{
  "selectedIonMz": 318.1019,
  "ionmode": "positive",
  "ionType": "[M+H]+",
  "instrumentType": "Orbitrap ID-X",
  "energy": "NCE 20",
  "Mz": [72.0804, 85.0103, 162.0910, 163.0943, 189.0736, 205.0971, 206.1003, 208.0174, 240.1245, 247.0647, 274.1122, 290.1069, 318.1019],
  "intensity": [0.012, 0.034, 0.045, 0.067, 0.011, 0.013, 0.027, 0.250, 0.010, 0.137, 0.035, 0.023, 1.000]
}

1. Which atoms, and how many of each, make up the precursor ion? C14H16N5O2S+
2. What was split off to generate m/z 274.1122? CO2
3. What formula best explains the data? C14H15N5O2S
4. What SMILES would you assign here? CC1CN(C(=O)c2csc(-c3ncccn3)n2)CC(=O)N1C
